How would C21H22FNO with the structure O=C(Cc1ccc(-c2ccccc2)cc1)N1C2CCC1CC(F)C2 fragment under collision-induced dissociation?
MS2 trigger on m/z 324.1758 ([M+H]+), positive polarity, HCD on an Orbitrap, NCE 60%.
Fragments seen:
30-100%: 82.0648 / 110.0961 / 167.0855. 5-30%: 67.0539 / 68.0491 / 91.0539 / 93.0695 / 130.1024. 0-5%: 95.0488.
